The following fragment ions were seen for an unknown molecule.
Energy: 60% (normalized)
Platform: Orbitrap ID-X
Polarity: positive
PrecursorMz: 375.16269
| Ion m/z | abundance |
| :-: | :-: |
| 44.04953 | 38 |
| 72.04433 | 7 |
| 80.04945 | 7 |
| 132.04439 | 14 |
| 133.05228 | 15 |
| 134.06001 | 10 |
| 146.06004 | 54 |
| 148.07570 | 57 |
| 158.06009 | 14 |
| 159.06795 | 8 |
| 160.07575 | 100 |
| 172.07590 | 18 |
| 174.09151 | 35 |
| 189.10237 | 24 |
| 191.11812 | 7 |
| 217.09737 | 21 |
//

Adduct [M+H]+ -> M = 375.16269 - 1.0073 = 374.1554 Da
formula_candidates=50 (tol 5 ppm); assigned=C19H20F2N4O2; error=-0.1 ppm; rdbe=11
Working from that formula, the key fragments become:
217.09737 C12H13N2O2+, loss of C7H8F2N2
189.10237 C11H13N2O+, loss of C8H8F2N2O
174.09151 C11H12NO+, loss of C8H9F2N3O
160.07575 C10H10NO+, loss of C9H11F2N3O
148.07570 C9H10NO+, loss of C10H11F2N3O
146.06004 C9H8NO+, loss of C10H13F2N3O
44.04953 C2H6N+, loss of C17H15F2N3O2
Here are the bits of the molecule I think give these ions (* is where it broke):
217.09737 *C(=O)N1CC2CC(C1)c1cccc(=O)n1C2
189.10237 *N1CC2CC(C1)c1cccc(=O)n1C2
174.09151 *CC1CC(C*)c2cccc(=O)n2C1
148.07570 *C1CC(*)c2cccc(=O)n2C1
All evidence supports C19H20F2N4O2 with the connectivity CC(NC(=O)N1CC2CC(C1)c1cccc(=O)n1C2)c1c(F)cncc1F.
